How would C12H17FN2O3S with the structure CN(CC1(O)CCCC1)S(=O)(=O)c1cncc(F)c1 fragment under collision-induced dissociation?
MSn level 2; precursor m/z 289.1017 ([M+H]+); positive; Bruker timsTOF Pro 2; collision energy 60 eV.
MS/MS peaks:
large, >30%:
96.0247 [C5H3FN+]; 97.0325; 98.0402 [C5H5FN+]
medium, 5-30%:
70.0216; 71.0291; 76.0183 [C5H2N+]; 77.0388; 79.0544 [C6H7+]; 81.0701 [C6H9+]; 85.0323; 86.0403; 114.0354
small, <5%:
75.0106 [C5HN+]; 78.0336 [C5H4N+]; 82.0652 [C5H8N+]; 110.0967 [C7H12N+]; 113.0273
CCS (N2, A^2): 164.0
